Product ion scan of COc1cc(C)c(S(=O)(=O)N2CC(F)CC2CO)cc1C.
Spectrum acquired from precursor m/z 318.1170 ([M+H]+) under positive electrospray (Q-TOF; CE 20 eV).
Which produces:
- TALL (above 30% of base peak): 102.0722 [C5H9FN+], 135.0813, 199.0430
- MEDIUM (5-30%): 151.0760, 201.0407, 318.1173 [C14H21FNO4S+]
- SHORT (below 5%): 82.0652 [C5H8N+], 137.0967
CCS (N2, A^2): 167.2
